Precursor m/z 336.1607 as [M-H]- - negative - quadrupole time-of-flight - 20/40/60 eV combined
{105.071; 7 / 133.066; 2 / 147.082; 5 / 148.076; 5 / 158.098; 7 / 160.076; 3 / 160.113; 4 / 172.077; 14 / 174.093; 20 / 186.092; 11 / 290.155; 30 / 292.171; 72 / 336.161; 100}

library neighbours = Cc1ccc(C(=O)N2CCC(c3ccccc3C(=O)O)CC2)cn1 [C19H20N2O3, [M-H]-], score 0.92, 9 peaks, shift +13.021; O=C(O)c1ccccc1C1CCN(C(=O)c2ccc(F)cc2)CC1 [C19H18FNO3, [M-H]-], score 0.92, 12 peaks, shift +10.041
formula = C21H23NO3
precursor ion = C21H22NO3-
neutral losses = CO2 (carbon dioxide) to 292.171; CH2O2 (formic acid (or H2O + CO)) to 290.155
rdbe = 11
groups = carboxylic acid; amide; benzene ring; piperidine
smiles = Cc1ccc(C(=O)N2CCC(c3ccccc3C(=O)O)CC2)cc1C
